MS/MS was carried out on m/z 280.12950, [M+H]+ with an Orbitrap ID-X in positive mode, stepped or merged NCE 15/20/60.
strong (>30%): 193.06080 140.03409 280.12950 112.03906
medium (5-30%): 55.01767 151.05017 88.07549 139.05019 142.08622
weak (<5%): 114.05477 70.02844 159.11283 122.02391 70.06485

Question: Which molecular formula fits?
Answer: C13H17N3O4
Question: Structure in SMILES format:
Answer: C(=O)(CCNC(=O)c1ncccc1O)N1CCOCC1
